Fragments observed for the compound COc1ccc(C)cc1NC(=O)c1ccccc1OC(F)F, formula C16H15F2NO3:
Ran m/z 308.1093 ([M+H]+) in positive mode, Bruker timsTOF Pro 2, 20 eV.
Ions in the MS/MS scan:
Ion m/z	rel_int
171.026	100
268.098	10
288.104	7
240.103	5
308.110	3
123.025	3
